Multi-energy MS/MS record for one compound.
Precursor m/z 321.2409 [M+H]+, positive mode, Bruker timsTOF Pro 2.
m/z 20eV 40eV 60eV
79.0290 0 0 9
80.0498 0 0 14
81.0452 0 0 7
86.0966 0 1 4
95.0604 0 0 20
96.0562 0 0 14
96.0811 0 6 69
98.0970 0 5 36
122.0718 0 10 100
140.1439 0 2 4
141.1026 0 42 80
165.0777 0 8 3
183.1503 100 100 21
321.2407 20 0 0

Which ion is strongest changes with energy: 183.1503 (C10H19N2O+) at the low end, 122.0718 (C6H8N3+) at the high end.
- Peak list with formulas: 183.1503 C10H19N2O+, 141.1026 C7H13N2O+, 122.0718 C6H8N3+, 98.0970 C6H12N+, 96.0811 C6H10N+, 96.0562 C4H6N3+, 95.0604 C5H7N2+, 80.0498 C5H6N+
- what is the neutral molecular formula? C16H28N6O
- Please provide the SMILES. CC(C)N1CCCC(CNC(=O)NCCNc2ncccn2)C1
